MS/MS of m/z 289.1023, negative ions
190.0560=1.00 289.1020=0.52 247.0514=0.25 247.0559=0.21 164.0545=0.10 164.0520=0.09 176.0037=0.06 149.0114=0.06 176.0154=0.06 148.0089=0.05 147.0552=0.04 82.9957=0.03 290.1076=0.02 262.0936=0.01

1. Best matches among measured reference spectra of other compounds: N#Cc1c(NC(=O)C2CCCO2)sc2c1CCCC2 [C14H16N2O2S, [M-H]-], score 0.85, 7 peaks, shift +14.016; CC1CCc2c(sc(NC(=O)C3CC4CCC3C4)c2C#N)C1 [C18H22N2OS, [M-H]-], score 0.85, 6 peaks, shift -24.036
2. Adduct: [M-H]-
3. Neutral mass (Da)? 290.1089
4. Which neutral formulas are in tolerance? C12H19FN2O3S (-1.6 ppm), C15H18N2O2S (+2.3 ppm), C20H15FO (-3.8 ppm), C8H21ClFN4O2P (+7.3 ppm); 36 CHNOPSFCl formulas within 10 ppm
5. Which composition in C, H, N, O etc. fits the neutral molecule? C15H18N2O2S
6. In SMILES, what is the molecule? CC1CCc2c(sc(NC(=O)C3CCCO3)c2C#N)C1
7. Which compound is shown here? N-(3-cyano-6-methyl-4,5,6,7-tetrahydro-1-benzothiophen-2-yl)oxolane-2-carboxamide
8. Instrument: Bruker timsTOF Pro 2
9. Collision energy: 40 eV
10. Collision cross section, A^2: 172.6
